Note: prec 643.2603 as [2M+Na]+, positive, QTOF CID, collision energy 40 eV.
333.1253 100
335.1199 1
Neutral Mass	310.1351
Formula	C15H22N2O3S
